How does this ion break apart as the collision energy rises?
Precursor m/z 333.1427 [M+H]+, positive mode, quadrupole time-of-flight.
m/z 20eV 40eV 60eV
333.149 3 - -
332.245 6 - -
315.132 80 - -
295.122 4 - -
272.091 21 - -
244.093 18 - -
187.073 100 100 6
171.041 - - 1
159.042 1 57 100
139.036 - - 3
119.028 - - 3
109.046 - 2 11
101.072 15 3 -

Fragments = 315.132 C15H18F3N2O2+, 272.091 C13H13F3NO2+, 187.073 C10H10F3+, 101.072 C4H9N2O+
Formula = C15H19F3N2O3
Smiles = CC(C)(C(=O)NCC(=O)NCCO)c1cccc(C(F)(F)F)c1
Name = N-{[(2-hydroxyethyl)carbamoyl]methyl}-2-methyl-2-[3-(trifluoromethyl)phenyl]propanamide
